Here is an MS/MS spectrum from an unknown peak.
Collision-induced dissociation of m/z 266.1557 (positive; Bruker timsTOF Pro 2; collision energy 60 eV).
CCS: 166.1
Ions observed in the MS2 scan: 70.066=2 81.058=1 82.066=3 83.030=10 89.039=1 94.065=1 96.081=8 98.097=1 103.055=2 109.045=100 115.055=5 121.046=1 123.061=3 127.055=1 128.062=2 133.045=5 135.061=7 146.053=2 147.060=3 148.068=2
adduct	[M+H]+
formula	C15H20FNO2
smiles	C1(Cc2cccc(F)c2)CCN(CCC(=O)O)CC1
name	3-{4-[(3-fluorophenyl)methyl]piperidin-1-yl}propanoic acid
